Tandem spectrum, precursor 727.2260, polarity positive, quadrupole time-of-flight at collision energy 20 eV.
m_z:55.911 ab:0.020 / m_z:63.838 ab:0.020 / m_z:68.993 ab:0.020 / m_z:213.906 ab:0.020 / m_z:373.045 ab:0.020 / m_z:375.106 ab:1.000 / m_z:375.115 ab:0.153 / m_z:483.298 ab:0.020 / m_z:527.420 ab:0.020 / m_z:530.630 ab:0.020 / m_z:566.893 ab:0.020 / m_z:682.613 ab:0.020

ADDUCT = [2M+Na]+
FORMULA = C16H18F2N4OS
RDBE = 9
